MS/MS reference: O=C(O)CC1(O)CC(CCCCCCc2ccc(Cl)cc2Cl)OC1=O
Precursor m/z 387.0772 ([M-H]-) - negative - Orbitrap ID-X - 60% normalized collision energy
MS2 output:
M/Z;Intensity %
57.0341;100.0
85.0291;22.0
111.0084;19.9
59.0134;18.3
60.9927;8.9
87.0083;5.7
41.0029;4.8
